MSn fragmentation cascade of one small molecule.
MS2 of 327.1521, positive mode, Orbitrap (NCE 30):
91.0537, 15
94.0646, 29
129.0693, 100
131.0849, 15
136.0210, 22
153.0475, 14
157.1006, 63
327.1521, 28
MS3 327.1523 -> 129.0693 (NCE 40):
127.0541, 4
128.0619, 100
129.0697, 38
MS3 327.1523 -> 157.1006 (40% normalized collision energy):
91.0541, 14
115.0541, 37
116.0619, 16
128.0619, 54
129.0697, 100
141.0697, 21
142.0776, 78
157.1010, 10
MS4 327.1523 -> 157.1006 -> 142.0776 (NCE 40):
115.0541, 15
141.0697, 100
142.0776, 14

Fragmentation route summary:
C19H23N2OS+ -(C9H14N2OS)-> C10H9+
C19H23N2OS+ -(C7H10N2OS)-> C12H13+ -(CH3)-> C11H10+
{"adduct": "[M+H]+", "formula": "C19H22N2OS", "smiles": "S=C(NCC1(c2ccccc2)CCOCC1)Nc1ccccc1"}
